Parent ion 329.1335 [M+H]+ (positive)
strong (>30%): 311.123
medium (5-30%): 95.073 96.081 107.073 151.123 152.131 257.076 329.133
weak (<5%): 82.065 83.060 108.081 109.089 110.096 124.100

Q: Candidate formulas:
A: C17H25ClO2S (-0.5 ppm), C15H21FN2O3S (+1.6 ppm), C9H22FN6O2PS (+4.8 ppm); 30 CHNOPSFCl formulas within 5 ppm
Q: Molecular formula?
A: C15H21FN2O3S
Q: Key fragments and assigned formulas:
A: 311.123 C15H20FN2O2S+, 257.076 C11H14FN2O2S+, 152.131 C9H16N2+, 151.123 C9H15N2+, 107.073 C7H9N+, 96.081 C6H10N+, 95.073 C6H9N+, 82.065 C5H8N+
Q: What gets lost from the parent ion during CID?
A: H2O (water) to 311.123
Q: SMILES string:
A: C(O)(CN1CCN(S(=O)(=O)c2cccc(F)c2)CC1)C1CC1
Q: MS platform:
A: Orbitrap ID-X
Q: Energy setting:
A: NCE 30%
